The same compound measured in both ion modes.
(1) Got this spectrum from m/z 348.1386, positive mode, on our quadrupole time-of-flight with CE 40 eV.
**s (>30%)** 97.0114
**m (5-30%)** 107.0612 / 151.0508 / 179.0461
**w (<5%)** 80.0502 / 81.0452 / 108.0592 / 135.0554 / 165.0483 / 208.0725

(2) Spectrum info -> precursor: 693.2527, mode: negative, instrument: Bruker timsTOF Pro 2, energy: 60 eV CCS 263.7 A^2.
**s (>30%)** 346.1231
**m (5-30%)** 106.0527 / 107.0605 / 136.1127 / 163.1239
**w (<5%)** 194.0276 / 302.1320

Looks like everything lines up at 347.1313 from 348.1386 as [M+H]+; 347.1300 from 693.2527 as [2M-H]- neutral.
{"formula": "C17H21N3O3S", "fragments": "from the [M+H]+ precursor, 208.0725 C9H10N3O3+; 179.0461 C8H7N2O3+; 151.0508 C7H7N2O2+; 107.0612 C6H7N2+; 97.0114 C5H5S+", "smiles": "CC(C)(C)n1cc(C2C(C(=O)O)CC(=O)N2Cc2ccsc2)cn1", "name": "2-(1-tert-butyl-1H-pyrazol-4-yl)-5-oxo-1-[(thiophen-3-yl)methyl]pyrrolidine-3-carboxylic acid"}
